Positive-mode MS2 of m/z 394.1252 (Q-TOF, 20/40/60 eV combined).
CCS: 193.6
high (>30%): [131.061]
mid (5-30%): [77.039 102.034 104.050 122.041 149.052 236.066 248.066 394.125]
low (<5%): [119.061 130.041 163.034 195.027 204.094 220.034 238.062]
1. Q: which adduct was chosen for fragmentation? [M+H]+
2. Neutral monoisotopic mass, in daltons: 393.1172
3. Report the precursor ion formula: C19H17FN7S+
4. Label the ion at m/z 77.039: C6H5+
5. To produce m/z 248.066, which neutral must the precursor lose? C7H6N4
6. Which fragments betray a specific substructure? 77.039 = phenyl
7. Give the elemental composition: C19H16FN7S
8. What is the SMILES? c1(-n2nnnc2CSc2nnc(-c3ccccc3F)n2CC=C)ccccc1
